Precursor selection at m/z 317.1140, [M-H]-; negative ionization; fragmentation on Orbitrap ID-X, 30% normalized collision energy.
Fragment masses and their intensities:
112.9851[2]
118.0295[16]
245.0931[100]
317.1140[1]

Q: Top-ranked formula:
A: C16H18N2O5
Q: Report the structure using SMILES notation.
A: O=C(O)CCN(C(=O)c1nccc2occc12)C1CCOCC1
